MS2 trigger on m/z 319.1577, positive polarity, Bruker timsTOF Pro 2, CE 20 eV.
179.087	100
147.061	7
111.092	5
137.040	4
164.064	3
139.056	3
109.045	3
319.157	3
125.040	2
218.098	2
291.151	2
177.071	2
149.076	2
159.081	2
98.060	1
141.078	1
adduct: [M+H]+
candidate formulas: C16H28ClO2P (-3.5 ppm), C16H19FN4O2 (+3.8 ppm), C14H27N2O2PS (-8.4 ppm); 36 CHNOPSFCl formulas within 10 ppm
formula: C16H19FN4O2
diagnostic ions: 109.045 = fluorobenzyl
groups: amide; methoxy; benzene ring; aryl fluoride
name: 1-ethyl-N-[(1r,3r)-3-(3-fluoro-4-methoxyphenyl)cyclobutyl]-1H-1,2,3-triazole-4-carboxamide
smiles: CCn1cc(C(=O)NC2CC(c3ccc(OC)c(F)c3)C2)nn1
